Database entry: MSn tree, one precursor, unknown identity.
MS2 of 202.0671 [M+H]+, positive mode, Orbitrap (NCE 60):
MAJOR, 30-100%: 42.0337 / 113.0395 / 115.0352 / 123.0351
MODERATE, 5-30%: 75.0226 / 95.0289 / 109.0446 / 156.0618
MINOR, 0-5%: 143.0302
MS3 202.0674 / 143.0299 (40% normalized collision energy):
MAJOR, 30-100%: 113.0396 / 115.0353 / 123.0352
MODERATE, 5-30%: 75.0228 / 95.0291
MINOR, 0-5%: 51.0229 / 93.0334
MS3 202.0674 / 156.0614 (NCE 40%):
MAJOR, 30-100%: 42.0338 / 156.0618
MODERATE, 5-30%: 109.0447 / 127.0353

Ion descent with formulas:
C9H10F2NO2+, minus C2H5NO gives C7H5F2O+
C9H10F2NO2+, minus CH2O2 gives C8H8F2N+
Determine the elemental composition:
C9H9F2NO2
Structure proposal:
CNC(C(=O)O)c1cc(F)ccc1F
